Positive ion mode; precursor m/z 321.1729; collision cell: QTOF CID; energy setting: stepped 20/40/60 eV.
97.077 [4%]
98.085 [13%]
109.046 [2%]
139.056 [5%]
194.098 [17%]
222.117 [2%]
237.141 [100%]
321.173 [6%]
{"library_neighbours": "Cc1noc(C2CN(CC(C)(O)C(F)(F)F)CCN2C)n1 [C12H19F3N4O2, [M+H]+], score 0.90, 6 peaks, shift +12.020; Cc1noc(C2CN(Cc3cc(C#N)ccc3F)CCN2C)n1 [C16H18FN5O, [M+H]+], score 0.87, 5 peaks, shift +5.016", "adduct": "[M+H]+", "candidate_formulas": "C9H21FN10S (+0.3 ppm), C16H21FN4O2 (+2.4 ppm), C14H26FN2O3P (-2.8 ppm), C19H20N4O (+6.0 ppm); 27 CHNOPSFCl formulas within 10 ppm", "formula": "C16H21FN4O2", "fragments": "237.141 C13H18FN2O+; 194.098 C11H13FNO+; 98.085 C5H10N2+", "diagnostic_ions": "109.046 = fluorobenzyl", "smiles": "Fc1ccccc1OCCN1CCN(C)C(c2nc(C)no2)C1"}
